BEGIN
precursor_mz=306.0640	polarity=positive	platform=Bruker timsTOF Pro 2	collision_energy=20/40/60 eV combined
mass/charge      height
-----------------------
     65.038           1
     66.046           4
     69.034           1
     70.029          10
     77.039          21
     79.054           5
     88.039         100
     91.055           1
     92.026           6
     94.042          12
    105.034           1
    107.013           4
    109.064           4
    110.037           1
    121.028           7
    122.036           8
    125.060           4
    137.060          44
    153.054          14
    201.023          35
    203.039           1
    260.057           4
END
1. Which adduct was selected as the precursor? [M+H]+
2. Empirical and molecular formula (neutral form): C11H15NO7S
3. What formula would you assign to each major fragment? 201.023 C8H9O4S+; 137.060 C8H9O2+; 88.039 C3H6NO2+
4. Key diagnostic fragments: 77.039 = phenyl
5. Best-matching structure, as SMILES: COc1ccc(S(=O)(=O)NC(CO)C(=O)O)cc1OC
6. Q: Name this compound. 2-(3,4-dimethoxybenzenesulfonamido)-3-hydroxypropanoic acid
